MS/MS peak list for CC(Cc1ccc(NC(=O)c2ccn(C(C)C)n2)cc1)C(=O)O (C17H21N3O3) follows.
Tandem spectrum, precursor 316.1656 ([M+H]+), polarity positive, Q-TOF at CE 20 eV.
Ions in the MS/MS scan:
mz,intensity,formula
95.024,7,C4H3N2O+
106.065,18,C7H8N+
137.071,100,C7H9N2O+
155.082,4,
242.129,6,C14H16N3O+
316.166,12,C17H22N3O3+
CCS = 183.4
